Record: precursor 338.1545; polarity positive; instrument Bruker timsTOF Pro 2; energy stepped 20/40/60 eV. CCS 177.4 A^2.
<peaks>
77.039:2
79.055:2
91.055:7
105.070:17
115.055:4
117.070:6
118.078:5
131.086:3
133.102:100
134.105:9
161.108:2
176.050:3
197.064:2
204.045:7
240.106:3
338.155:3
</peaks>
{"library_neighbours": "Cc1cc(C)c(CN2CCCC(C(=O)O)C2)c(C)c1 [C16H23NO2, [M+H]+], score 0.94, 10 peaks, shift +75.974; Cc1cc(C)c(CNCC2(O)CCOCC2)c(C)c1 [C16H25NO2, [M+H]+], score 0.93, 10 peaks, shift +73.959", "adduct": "[M+H]+", "formula": "C16H23N3O3S", "fragments": "133.102 C10H13+; 118.078 C9H10+; 117.070 C9H9+; 115.055 C9H7+", "smiles": "CCc1noc(CN(C)S(=O)(=O)c2c(C)c(C)cc(C)c2C)n1", "name": "N-[(3-ethyl-1,2,4-oxadiazol-5-yl)methyl]-N,2,3,5,6-pentamethylbenzene-1-sulfonamide"}
